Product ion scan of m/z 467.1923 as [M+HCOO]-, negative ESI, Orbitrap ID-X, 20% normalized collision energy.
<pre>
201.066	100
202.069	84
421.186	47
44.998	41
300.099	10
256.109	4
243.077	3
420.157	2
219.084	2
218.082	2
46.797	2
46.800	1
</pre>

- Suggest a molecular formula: C23H26N4O4
- Peak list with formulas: 421.186 C23H25N4O4-; 256.109 C14H14N3O2-
